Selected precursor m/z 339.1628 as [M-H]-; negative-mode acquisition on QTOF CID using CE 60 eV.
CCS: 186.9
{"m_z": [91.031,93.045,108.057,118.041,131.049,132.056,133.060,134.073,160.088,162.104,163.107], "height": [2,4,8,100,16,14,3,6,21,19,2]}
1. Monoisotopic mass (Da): 340.1699
2. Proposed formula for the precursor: C19H20FN4O-
3. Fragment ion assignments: 162.104 C9H12N3-; 160.088 C9H10N3-; 118.041 C6H4N3-
4. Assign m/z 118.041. C6H4N3-
5. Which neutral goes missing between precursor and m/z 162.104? C10H8FNO
6. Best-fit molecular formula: C19H21FN4O
7. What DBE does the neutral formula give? 11
8. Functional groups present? aniline nitrogen, urea, benzene ring, pyridine, pyrrolidine, aryl fluoride
9. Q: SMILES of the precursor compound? O=C(Nc1cccnc1N1CCCC1)NC1CCc2cc(F)ccc21
